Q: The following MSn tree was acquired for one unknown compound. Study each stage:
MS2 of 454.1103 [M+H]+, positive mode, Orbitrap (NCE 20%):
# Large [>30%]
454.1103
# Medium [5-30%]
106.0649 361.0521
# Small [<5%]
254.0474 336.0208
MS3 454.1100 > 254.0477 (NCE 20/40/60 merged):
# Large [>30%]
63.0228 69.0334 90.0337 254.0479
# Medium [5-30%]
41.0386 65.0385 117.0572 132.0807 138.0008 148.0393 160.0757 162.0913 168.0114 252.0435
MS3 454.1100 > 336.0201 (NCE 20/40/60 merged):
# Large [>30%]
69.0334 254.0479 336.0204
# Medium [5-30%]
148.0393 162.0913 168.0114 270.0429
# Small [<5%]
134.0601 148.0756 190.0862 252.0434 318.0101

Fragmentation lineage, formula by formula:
C19H24N3O6S2+ -(C8H12N2O2S)-> C11H12NO4S+
What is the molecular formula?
C19H23N3O6S2
Molecular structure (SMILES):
COc1ccc(N2C(=O)C(C)CS2(=O)=O)cc1S(=O)(=O)N(C)CCc1ccncc1
